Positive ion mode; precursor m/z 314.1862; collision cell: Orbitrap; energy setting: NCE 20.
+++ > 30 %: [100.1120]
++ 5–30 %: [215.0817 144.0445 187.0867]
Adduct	[M+H]+
Neutral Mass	313.1790
Precursor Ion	C18H24N3O2+
Fragments	215.0817 C12H11N2O2+, 187.0867 C11H11N2O+, 144.0445 C9H6NO+, 100.1120 C6H14N+
Formula	C18H23N3O2
Rdbe	9
Groups	amide, pyridine, piperidine
Smiles	O=C(NC(C)C(=O)N1CCCCC1C)c1cc2ccccn2c1
